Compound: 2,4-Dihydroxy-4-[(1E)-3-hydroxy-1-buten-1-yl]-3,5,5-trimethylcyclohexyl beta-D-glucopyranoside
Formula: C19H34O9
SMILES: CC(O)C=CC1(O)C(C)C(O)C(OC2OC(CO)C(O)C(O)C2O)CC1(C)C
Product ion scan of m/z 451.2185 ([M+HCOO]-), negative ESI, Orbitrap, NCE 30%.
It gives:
44.9980 100 CHO2-
101.0242 43 C4H5O3-
161.0453 30 C6H9O5-
405.2102 26
71.0137 19 C3H3O2-
243.1588 16 C13H23O4-
113.0243 13 C5H5O3-
73.0293 11 C3H5O2-
